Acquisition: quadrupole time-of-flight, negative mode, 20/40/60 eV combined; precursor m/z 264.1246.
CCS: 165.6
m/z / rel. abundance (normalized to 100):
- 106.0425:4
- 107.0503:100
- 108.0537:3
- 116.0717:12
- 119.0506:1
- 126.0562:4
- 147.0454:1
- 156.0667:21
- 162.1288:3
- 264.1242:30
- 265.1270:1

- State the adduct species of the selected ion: [M-H]-
- Composition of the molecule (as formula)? C14H19NO4
- Structure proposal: OC(=O)C(NC(=O)COc1ccccc1C)C(C)C
